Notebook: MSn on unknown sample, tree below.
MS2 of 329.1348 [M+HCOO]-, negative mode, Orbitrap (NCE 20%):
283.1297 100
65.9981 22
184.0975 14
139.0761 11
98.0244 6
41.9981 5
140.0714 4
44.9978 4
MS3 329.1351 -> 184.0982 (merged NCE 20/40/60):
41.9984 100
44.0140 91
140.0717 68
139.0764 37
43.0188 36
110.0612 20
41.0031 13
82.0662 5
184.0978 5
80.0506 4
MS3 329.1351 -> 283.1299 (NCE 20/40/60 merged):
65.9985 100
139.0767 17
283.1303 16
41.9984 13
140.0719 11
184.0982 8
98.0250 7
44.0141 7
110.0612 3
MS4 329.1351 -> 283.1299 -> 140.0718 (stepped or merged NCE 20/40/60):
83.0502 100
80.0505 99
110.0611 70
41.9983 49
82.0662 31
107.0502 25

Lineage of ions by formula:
C14H21N2O7- -(C5H7NO4)-> C9H14NO3-
C14H21N2O7- -(CH2O2)-> C13H19N2O5- -(C6H9NO3)-> C7H10NO2-
{"formula": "C13H20N2O5", "smiles": "c1(OC)cc(C(=O)NC(CCO)C2CCOCC2)on1"}
